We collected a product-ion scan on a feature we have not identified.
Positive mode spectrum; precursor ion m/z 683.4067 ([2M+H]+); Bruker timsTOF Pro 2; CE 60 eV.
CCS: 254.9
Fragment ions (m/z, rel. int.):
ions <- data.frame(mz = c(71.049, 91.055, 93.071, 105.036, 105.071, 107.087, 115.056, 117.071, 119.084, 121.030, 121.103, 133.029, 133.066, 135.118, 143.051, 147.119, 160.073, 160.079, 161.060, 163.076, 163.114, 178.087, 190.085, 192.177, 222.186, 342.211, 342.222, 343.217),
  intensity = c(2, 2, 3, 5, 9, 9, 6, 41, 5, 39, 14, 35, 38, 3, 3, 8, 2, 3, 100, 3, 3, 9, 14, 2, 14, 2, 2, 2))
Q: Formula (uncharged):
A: C21H27NO3
Q: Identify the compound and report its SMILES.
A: O=C(c1ccccc1OC1CC1)N1CC2(CCC2)C1C1CCOCC1
